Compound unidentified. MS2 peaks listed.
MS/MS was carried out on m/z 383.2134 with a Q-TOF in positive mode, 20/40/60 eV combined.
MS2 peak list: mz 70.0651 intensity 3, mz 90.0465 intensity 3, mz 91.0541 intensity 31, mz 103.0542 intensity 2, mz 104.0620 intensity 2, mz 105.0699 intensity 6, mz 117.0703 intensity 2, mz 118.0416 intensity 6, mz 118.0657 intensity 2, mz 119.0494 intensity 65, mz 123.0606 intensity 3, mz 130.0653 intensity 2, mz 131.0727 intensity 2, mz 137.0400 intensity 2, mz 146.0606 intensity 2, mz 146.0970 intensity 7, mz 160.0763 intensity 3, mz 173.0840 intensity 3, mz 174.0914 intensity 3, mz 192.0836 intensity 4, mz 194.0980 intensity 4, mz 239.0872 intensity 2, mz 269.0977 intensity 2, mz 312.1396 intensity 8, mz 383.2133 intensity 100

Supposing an [M+H]+ ion, M works out to 383.2134 - 1.0073 = 382.2061 Da.
Mass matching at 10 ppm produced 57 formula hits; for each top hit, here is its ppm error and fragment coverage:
C23H27FN2O2 +1.2 ppm, 100%
C18H28ClFN6 +3.5 ppm, 99%
C15H26N8O4 -4.1 ppm, 97%
C16H24F2N8O +5.3 ppm, 99%
Equal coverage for C23H27FN2O2 and C18H28ClFN6 in the MS/MS; the formula we report is C23H27FN2O2 (+1.2 ppm, RDBE 11).
Subformula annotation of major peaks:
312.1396 C19H19FNO2+, loss of pyrrolidine (C4H9N)
194.0980 C11H13FNO+, loss of C12H15NO
192.0836 C11H11FNO+, loss of C12H17NO
146.0970 C10H12N+, loss of C13H16FNO2
119.0494 C8H7O+, loss of C15H21FN2O
118.0416 C8H6O+, loss of C15H22FN2O
105.0699 C8H9+, loss of C15H19FN2O2
91.0541 C7H7+, loss of C16H21FN2O2; benzyl/tropylium
70.0651 C4H8N+, loss of C19H20FNO2; pyrrolinium (proline/pyrrolidine immonium)
Substructure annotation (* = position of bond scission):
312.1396 *Cc1ccc(C(=O)N2CCOC(c3ccc(F)c(C)c3)C2)cc1
194.0980 *N1CCOC(c2ccc(F)c(C)c2)C1
192.0836 *N1CCOC(c2ccc(F)c(C)c2)C1
119.0494 *Cc1ccc(C(*)=O)cc1
So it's Cc1cc(C2CN(C(=O)c3ccc(CN4CCCC4)cc3)CCO2)ccc1F, which fits C23H27FN2O2.
